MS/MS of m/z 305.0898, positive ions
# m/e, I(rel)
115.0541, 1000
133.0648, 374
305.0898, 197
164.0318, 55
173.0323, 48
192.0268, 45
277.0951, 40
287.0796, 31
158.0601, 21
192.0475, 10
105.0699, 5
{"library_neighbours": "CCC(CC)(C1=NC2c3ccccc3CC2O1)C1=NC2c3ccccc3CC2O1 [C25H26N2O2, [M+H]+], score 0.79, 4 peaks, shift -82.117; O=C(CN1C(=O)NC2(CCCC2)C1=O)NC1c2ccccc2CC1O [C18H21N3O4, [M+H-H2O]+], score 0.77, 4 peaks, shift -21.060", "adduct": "[M+H]+", "candidate_formulas": "C11H17N2O6P (+0.3 ppm), C10H19ClF2N2O2S (+0.5 ppm), C16H11F3N2O (+0.6 ppm), C11H17FN4OS2 (-0.8 ppm), C9H18ClFN2O6 (-4.0 ppm); 30 CHNOPSFCl formulas within 5 ppm", "formula": "C16H11F3N2O", "precursor_ion": "C16H12F3N2O+", "groups": "benzene ring; pyridine; trifluoromethyl", "smiles": "FC(F)(F)c1ccc(C2=NC3c4ccccc4CC3O2)nc1", "instrument": "Orbitrap ID-X", "collision_energy": "30% (normalized)"}
